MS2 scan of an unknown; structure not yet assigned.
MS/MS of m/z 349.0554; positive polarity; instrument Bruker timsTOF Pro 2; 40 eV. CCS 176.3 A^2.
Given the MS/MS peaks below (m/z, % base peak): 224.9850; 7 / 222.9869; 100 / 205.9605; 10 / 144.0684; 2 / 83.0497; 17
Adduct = [M+H]+
Formula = C16H17BrN2O2
Smiles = O=C(CC1CCOCC1)Nc1nccc2cc(Br)ccc12
Name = N-(6-bromoisoquinolin-1-yl)-2-(oxan-4-yl)acetamide
